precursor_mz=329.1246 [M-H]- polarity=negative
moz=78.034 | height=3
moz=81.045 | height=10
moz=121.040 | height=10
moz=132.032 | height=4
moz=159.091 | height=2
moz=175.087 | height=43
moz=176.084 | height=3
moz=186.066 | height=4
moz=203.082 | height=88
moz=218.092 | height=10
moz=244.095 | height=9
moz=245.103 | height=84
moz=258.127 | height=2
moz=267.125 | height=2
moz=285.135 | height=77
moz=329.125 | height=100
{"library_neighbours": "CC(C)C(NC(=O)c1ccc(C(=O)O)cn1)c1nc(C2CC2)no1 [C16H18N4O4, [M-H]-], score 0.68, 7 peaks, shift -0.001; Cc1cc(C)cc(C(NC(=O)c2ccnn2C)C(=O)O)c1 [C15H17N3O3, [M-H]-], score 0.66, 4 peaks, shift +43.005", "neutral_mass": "330.1328", "formula": "C16H18N4O4", "precursor_ion": "C16H17N4O4-", "fragments": "285.135 C15H17N4O2-, 245.103 C12H13N4O2-, 203.082 C11H11N2O2-, 175.087 C10H11N2O-, 121.040 C6H5N2O-", "groups": "carboxylic acid, amide, pyridine", "smiles": "CC(C)C(NC(=O)c1cncc(C(=O)O)c1)c1nc(C2CC2)no1", "instrument": "Bruker timsTOF Pro 2", "collision_energy": "20 eV", "ccs": "200.7"}
